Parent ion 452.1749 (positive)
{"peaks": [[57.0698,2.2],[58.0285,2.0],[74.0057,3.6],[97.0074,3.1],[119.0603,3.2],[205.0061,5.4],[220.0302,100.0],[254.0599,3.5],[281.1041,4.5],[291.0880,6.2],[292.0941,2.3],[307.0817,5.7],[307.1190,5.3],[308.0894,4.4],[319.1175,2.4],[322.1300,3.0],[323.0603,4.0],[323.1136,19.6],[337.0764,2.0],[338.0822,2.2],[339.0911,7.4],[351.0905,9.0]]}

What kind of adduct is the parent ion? [M+H]+. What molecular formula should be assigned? C23H25N5O3S. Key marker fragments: 57.0698 = butyl cation. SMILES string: CCC(C)NC(=O)CSc1nc2cc(OC)c(OC)cc2c2nc(-c3ccccc3)nn12. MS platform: Orbitrap ID-X. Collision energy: NCE 60.
